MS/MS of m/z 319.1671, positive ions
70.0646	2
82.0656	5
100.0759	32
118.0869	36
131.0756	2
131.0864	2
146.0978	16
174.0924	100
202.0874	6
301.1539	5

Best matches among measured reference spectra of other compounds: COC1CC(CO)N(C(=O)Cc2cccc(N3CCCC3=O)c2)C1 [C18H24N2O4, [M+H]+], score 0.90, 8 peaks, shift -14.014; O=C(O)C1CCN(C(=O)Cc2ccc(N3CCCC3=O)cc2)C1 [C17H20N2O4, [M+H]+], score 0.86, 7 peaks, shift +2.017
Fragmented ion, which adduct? [M+H]+
Uncharged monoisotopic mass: 318.1580
Elemental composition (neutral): C17H22N2O4
Major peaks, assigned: 202.0874 C12H12NO2+, 174.0924 C11H12NO+, 146.0978 C10H12N+, 118.0869 C5H12NO2+, 100.0759 C5H10NO+
Anyone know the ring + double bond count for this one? 8
In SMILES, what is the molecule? C1CCC(=O)N1c1cccc(CC(=O)N2CC(O)CC2CO)c1
MS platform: Bruker timsTOF Pro 2
Which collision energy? 40 eV
CCS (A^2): 170.7
